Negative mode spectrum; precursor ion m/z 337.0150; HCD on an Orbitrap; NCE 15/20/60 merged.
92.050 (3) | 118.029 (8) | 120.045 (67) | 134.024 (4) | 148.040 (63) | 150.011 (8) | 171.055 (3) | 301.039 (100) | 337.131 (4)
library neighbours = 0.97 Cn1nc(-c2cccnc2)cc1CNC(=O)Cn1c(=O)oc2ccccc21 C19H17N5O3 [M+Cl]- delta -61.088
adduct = [M+Cl]-
candidate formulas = C15H11ClN2O3 (-0.7 ppm), C8H10F4N4O2S (-1.5 ppm), C13H7FN4O4 (+1.5 ppm), C10H11ClF4N2O2 (+3.6 ppm); 29 CHNOPSFCl formulas within 5 ppm
formula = C15H11ClN2O3
precursor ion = C15H11Cl2N2O3-
fragments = 301.039 C15H10ClN2O3-; 148.040 C8H6NO2-; 134.024 C7H4NO2-
neutral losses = ClH (hydrogen chloride) to 301.039
smiles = O=C(Cn1c(=O)oc2ccccc21)Nc1ccc(Cl)cc1
